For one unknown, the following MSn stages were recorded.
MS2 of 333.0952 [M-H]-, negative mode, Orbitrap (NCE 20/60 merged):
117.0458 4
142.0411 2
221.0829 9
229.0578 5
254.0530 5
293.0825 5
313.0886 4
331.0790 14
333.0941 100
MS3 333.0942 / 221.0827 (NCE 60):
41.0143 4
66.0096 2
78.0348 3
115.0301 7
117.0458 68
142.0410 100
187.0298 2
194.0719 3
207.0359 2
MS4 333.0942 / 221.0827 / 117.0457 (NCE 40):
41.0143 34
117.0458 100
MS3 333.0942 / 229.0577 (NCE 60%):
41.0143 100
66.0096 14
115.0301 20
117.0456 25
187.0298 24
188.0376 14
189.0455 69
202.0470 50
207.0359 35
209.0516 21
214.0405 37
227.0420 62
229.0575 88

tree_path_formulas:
C19H11F2N4-, minus C6H2F2 gives C13H9N4-
1. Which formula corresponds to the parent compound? C19H12F2N4
2. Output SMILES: Fc1ccc(Nc2nc(-c3ccncc3)nc3ccccc23)cc1F
